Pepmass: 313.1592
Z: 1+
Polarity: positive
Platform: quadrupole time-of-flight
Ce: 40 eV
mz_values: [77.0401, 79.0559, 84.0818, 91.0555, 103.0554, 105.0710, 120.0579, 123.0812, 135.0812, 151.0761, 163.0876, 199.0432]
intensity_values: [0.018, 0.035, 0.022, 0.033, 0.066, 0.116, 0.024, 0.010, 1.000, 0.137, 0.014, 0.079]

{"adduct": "[M+H]+", "formula": "C15H24N2O3S", "smiles": "CNC1CCCN(S(=O)(=O)c2c(C)cc(OC)cc2C)C1"}
